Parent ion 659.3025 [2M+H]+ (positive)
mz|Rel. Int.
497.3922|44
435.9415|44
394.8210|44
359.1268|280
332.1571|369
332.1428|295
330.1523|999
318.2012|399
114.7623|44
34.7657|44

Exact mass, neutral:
329.1488
Give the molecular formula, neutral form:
C16H19N5O3
State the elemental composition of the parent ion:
C32H39N10O6+
MS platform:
Bruker timsTOF Pro 2
CE:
20 eV
Collision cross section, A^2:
240.9
